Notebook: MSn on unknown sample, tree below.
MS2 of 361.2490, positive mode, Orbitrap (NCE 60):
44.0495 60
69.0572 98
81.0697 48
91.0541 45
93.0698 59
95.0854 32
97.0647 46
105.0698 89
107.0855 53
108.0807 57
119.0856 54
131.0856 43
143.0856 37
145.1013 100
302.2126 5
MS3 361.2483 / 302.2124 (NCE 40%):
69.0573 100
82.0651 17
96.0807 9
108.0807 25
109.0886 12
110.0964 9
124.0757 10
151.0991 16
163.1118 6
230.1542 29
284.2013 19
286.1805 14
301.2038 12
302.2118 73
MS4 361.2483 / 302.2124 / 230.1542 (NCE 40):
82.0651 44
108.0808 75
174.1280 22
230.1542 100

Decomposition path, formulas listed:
C21H33N2O3+, minus C2H5NO gives C19H28NO2+, minus C4H8O gives C15H20NO+
adduct: [M+H]+
formula: C21H32N2O3
class: Lipids and lipid-like molecules > Steroids and steroid derivatives > Androstane steroids
name: Istaroxime
smiles: CC12CCC3C(CC(=O)C4CC(=NOCCN)CCC43C)C1CCC2=O
